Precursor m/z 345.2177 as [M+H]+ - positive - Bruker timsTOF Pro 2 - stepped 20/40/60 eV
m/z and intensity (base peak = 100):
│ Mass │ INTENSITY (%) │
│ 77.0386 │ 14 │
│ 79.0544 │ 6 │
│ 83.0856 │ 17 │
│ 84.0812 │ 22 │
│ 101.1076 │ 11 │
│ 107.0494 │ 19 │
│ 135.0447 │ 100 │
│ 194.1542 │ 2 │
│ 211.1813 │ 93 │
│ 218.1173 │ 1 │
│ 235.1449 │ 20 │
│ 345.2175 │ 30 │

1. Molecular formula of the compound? C20H28N2O3
2. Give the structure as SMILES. Cc1ccc(O)c(C(=O)N2CCC(NC(=O)C3CCCCC3)CC2)c1
